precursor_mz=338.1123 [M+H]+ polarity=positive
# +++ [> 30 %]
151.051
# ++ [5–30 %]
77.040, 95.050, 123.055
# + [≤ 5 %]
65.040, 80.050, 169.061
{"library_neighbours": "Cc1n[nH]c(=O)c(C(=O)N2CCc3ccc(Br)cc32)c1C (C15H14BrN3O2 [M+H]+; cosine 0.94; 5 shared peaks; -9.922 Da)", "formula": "C16H14F3N3O2", "fragments": "151.051 C7H7N2O2+, 123.055 C6H7N2O+", "rdbe": "10", "smiles": "Cc1n[nH]c(=O)c(C(=O)N2CCCc3c2cc(F)c(F)c3F)c1C", "name": "5,6-dimethyl-4-(5,6,7-trifluoro-1,2,3,4-tetrahydroquinoline-1-carbonyl)-2,3-dihydropyridazin-3-one", "instrument": "Bruker timsTOF Pro 2", "collision_energy": "40 eV", "ccs": "166.9"}
